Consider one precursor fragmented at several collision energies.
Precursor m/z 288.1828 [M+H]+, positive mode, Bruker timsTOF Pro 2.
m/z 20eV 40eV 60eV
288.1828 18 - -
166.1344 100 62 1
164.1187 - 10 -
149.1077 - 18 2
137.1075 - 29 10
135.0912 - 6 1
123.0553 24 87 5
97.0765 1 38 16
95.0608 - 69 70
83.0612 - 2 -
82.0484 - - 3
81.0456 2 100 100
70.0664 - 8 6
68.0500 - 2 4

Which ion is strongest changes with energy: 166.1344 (C9H16N3+) at the low end, 81.0456 (C4H5N2+) at the high end.
1. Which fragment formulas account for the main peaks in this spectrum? 166.1344 C9H16N3+; 149.1077 C9H13N2+; 137.1075 C8H13N2+; 123.0553 C6H7N2O+; 97.0765 C5H9N2+; 95.0608 C5H7N2+; 81.0456 C4H5N2+
2. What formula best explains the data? C15H21N5O
3. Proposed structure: Cc1cc(C2CCCN(C(=O)CCc3c[nH]cn3)C2)[nH]n1
